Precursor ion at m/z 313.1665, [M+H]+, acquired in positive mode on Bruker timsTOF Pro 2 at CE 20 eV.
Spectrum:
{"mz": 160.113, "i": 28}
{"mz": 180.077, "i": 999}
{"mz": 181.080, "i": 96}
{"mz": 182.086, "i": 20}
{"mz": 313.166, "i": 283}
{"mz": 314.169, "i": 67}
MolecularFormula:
C17H20N4O2
Unsaturation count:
10
Putative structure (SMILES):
c1cccc2c1CN(CCNc1ccc(C(=O)OC)nn1)CC2
Which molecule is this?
methyl 6-{[2-(1,2,3,4-tetrahydroisoquinolin-2-yl)ethyl]amino}pyridazine-3-carboxylate
